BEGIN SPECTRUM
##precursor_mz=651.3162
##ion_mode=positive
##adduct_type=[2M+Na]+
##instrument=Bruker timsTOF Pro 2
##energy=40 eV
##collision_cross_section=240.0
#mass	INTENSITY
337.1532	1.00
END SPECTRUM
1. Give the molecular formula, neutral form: C18H22N2O3
